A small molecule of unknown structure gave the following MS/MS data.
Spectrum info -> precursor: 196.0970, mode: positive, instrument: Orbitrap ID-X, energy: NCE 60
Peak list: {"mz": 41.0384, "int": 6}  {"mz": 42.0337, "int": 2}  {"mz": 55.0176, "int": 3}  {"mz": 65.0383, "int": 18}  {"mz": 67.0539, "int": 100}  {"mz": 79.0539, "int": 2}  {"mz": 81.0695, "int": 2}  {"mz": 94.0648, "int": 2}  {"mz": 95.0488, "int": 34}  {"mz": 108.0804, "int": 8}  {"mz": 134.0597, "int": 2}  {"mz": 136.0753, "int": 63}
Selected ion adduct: [M+H]+
Candidate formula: C10H13NO3
Proposed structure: Cc1nc2c(o1)CCCC2CC(=O)O
Which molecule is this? 2-(2-methyl-4,5,6,7-tetrahydro-1,3-benzoxazol-4-yl)acetic acid
